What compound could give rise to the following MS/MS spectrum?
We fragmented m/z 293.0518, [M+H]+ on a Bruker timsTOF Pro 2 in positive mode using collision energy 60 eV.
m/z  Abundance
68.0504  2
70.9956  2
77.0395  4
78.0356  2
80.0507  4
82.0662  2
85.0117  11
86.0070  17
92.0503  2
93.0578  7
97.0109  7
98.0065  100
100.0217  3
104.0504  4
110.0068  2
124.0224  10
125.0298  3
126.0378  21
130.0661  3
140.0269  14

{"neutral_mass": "292.0437", "precursor_ion": "C14H14ClN2OS+", "fragments": "140.0269 C7H7ClN+; 126.0378 C6H8NS+; 125.0298 C6H7NS+; 124.0224 C6H6NS+; 104.0504 C7H6N+; 98.0065 C4H4NS+; 86.0070 C3H4NS+; 77.0395 C6H5+", "diagnostic_ions": "77.0395 = phenyl", "formula": "C14H13ClN2OS", "rdbe": "9", "groups": "amide; benzene ring; thiazole; aryl chloride", "name": "N-(2-chloro-6-methylphenyl)-2-cyclopropyl-1,3-thiazole-5-carboxamide", "smiles": "Cc1cccc(Cl)c1NC(=O)c1cnc(C2CC2)s1"}
